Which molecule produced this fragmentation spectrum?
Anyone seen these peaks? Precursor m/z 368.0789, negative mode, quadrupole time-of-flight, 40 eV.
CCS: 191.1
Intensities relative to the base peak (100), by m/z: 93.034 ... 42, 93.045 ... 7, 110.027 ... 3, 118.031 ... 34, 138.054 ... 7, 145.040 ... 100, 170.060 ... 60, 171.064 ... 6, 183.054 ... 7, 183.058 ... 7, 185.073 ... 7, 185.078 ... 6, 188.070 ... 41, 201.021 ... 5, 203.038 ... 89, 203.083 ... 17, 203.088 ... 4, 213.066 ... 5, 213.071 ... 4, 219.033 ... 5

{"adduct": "[M-H]-", "formula": "C19H16ClN3O3", "smiles": "O=C(c1ccccc1O)N1CCCC1c1nc(-c2cccc(Cl)c2)no1", "name": "2-{2-[3-(3-chlorophenyl)-1,2,4-oxadiazol-5-yl]pyrrolidine-1-carbonyl}phenol"}
